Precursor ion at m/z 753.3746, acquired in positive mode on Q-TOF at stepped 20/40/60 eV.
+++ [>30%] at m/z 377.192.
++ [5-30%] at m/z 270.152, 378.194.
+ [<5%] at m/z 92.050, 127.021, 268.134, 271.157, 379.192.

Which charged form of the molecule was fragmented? [2M+H]+
Proposed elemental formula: C20H28N2O3S
Library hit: 4-cyclopentanecarbonyl-9-(phenylimino)-1-oxa-9lambda6-thia-4-azaspiro[5.5]undecan-9-one
Translate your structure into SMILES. O=C(C1CCCC1)N1CCOC2(CCS(=O)(=Nc3ccccc3)CC2)C1
